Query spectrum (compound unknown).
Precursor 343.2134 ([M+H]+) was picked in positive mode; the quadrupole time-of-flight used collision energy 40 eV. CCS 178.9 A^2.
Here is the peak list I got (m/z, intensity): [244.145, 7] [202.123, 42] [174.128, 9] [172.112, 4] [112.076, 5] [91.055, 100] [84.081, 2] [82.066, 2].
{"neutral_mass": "342.2056", "fragments": "244.145 C14H18N3O+, 174.128 C12H16N+, 91.055 C7H7+", "formula": "C19H26N4O2", "groups": "amide; tertiary amine; benzene ring; piperidine", "smiles": "CC(=O)NC(C)(C)c1noc(C2CCN(Cc3ccccc3)CC2)n1"}
